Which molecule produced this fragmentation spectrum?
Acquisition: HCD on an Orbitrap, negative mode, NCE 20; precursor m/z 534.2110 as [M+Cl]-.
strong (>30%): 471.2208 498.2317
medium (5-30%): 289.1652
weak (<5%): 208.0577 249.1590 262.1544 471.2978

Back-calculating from [M+Cl]-, 534.2110 - 34.9694 yields a neutral mass of 499.2416 Da.
Formula: C23H32F3N5O4, +1.9 ppm, RDBE 9 (one of 94 candidates at 5 ppm).
Fragment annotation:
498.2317 C23H31F3N5O4-, loss of hydrogen chloride (ClH)
471.2208 C22H30F3N4O4-, loss of CH2ClN
249.1590 C12H20F3N2-, loss of C11H12ClN3O4
Taken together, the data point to Nirmatrelvir (C23H32F3N5O4; CC(C)(C)C(NC(=O)C(F)(F)F)C(=O)N1CC2C(C1C(=O)NC(C#N)CC1CCNC1=O)C2(C)C).
